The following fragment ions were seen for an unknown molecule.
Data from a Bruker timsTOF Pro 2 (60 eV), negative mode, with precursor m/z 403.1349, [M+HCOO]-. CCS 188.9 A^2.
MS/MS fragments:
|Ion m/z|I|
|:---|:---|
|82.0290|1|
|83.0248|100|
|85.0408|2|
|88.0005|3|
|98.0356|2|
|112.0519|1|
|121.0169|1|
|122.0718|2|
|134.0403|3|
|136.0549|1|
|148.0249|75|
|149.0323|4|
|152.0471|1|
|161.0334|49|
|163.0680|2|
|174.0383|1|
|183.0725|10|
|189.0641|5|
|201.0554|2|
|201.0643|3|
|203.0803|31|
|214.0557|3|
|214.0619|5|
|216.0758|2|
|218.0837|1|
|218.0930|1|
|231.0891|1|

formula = C14H17F3N6O2
smiles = Cc1nc(CNC(=O)NCC2CCc3nc(C(F)(F)F)cn3C2)no1
